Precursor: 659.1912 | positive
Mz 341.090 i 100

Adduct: [2M+Na]+
Formula: C19H14N2O3
Precursor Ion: C38H28N4NaO6+
Fragments: 341.090 C19H14N2NaO3+
Rdbe: 14
Instrument: Bruker timsTOF Pro 2
Collision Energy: 40 eV
Ccs: 248.7
